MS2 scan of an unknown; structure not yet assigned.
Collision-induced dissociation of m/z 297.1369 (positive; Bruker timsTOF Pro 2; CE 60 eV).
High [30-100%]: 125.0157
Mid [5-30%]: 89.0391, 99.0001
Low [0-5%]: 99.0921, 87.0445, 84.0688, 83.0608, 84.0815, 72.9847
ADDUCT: [M+H]+
FORMULA: C15H21ClN2O2
SMILES: O=C(O)CCCN1CCN(Cc2ccc(Cl)cc2)CC1
NAME: 4-{4-[(4-chlorophenyl)methyl]piperazin-1-yl}butanoic acid
